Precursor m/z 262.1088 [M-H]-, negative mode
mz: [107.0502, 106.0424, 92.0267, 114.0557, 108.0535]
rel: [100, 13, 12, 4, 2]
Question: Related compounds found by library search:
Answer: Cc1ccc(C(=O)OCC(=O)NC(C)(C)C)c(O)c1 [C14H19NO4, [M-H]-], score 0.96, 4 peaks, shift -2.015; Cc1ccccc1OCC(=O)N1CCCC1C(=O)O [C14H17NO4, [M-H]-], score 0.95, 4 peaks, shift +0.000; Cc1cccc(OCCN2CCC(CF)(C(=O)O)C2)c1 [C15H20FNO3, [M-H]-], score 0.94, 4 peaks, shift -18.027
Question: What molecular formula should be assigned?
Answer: C14H17NO4
Question: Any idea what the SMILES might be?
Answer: Cc1cccc(OCC(=O)N2CCCC2C(=O)O)c1
Question: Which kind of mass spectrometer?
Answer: Bruker timsTOF Pro 2
Question: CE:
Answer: 60 eV
Question: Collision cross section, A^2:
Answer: 164.0
